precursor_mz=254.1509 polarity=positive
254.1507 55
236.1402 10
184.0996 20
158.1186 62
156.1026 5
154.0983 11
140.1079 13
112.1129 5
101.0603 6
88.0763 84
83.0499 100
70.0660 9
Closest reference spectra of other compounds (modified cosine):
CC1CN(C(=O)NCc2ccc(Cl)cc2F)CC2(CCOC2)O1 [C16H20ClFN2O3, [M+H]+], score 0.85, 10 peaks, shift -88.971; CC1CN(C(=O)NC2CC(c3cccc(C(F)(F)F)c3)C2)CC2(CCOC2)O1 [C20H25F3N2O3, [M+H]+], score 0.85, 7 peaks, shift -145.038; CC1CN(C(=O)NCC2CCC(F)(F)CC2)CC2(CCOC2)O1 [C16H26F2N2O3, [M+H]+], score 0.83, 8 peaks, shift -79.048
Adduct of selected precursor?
[M+H]+
Candidate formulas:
C10H24NO4P (-2.7 ppm), C11H24ClNO3 (-3.3 ppm), C12H19N3O3 (+3.9 ppm), C10H16FN7 (-5.9 ppm), C9H23N3O3S (-9.4 ppm); 9 CHNOPSFCl formulas within 10 ppm
Assigned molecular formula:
C12H19N3O3
Annotated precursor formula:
C12H20N3O3+
Interpreted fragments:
158.1186 C8H16NO2+; 154.0983 C7H12N3O+; 140.1079 C8H14NO+; 88.0763 C4H10NO+; 83.0499 C5H7O+
Functional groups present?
nitrile, urea, morpholine
Deduced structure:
CC1CN(C(=O)NCCC#N)CC2(CCOC2)O1
Instrument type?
Bruker timsTOF Pro 2
Collision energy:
stepped 20/40/60 eV
